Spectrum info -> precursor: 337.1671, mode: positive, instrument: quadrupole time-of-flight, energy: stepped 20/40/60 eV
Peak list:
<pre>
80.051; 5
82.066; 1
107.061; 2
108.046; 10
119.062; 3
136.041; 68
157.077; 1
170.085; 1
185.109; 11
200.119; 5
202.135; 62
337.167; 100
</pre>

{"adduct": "[M+H]+", "formula": "C19H20N4O2", "smiles": "Cc1ccc(C(=O)N2CCC(c3nc4ccccc4[nH]3)CC2)c(=O)[nH]1"}
